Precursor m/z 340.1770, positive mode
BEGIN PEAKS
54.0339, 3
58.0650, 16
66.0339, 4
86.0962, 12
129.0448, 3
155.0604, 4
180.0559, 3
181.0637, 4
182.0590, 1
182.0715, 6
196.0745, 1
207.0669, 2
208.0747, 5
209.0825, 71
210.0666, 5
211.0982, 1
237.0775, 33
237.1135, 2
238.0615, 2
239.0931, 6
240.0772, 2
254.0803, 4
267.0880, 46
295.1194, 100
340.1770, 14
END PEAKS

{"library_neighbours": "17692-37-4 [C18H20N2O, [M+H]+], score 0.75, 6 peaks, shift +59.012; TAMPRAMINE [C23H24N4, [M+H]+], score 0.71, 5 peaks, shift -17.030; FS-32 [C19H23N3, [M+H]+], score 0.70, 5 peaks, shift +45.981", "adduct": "[M+H]+", "candidate_formulas": "C18H21N5O2 (+0.6 ppm), C14H26FNO7 (+1.2 ppm), C13H24F3N5S (-2.1 ppm), C12H27Cl2N7 (-2.3 ppm), C13H22ClN9 (+3.1 ppm); 17 CHNOPSFCl formulas within 5 ppm", "formula": "C18H21N5O2", "neutral_losses": "C2H7N (dimethylamine or ethylamine) to 295.1194", "diagnostic_ions": "58.0650 = dimethyliminium", "smiles": "CN(C)CCCNc1ccn2ncc(-c3ccc4c(c3)OCO4)c2n1", "name": "RET-IN-3", "instrument": "Orbitrap ID-X, MSn scans merged into one pseudo-MS2", "collision_energy": "merged NCE 20/30/40/60"}
